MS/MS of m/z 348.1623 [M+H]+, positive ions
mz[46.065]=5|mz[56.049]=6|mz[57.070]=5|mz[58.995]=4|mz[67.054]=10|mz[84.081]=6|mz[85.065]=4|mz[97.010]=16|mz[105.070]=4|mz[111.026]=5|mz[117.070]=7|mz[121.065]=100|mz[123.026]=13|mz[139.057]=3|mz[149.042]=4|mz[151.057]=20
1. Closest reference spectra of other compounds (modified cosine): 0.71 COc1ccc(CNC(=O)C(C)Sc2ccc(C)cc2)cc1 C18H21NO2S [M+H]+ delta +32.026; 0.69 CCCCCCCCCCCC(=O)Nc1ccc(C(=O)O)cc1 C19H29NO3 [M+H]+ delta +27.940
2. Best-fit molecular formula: C19H25NO3S
3. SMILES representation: c1(C(CCO)CCNC(=O)CCc2ccc(OC)cc2)cccs1
4. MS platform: Orbitrap ID-X
5. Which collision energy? NCE 60%
